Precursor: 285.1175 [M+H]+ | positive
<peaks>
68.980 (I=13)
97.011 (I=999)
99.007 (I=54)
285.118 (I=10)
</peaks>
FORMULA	C15H16N4S
PRECURSOR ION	C15H17N4S+
FRAGMENTS	97.011 C5H5S+
SMILES	N#Cc1ccc(N2CCN(Cc3cccs3)CC2)nc1
NAME	6-{4-[(thiophen-2-yl)methyl]piperazin-1-yl}pyridine-3-carbonitrile
INSTRUMENT	Bruker timsTOF Pro 2
COLLISION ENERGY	20/40/60 eV combined
CCS	170.9
